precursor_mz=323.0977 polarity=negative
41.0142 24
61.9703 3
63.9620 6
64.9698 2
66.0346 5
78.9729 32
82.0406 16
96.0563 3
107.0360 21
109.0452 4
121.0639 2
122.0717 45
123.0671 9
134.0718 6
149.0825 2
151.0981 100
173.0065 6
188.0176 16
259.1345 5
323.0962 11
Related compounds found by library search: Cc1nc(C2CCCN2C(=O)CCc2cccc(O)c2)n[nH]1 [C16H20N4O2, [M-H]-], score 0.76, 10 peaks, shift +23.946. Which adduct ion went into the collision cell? [M-H]-. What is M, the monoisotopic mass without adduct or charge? 324.1056. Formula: C14H17FN4O2S. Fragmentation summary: 151.0981 C7H11N4-, 122.0717 C6H8N3-, 107.0360 C4H3N4-, 82.0406 C3H4N3-, 78.9729 HNO2S-. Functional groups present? sulfonamide, benzene ring, pyrrolidine, aryl fluoride. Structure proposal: C1CCN(S(=O)(=O)Cc2cccc(F)c2)C1c1n[nH]c(C)n1. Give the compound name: 3-{1-[(3-FLUOROPHENYL)METHANESULFONYL]PYRROLIDIN-2-YL}-5-METHYL-4H-1,2,4-TRIAZOLE. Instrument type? Orbitrap ID-X, MSn scans merged into one pseudo-MS2. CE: stepped or merged NCE 20/30/40/60.
